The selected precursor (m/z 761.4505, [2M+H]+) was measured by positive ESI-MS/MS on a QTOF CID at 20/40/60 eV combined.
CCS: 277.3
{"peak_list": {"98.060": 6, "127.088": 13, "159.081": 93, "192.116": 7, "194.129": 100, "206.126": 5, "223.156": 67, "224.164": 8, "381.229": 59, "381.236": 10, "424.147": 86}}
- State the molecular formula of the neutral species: C22H28N4O2
- Report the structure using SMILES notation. CCc1oc2ccccc2c1CNCC1CC(=O)N(C)C1c1cnn(C)c1C
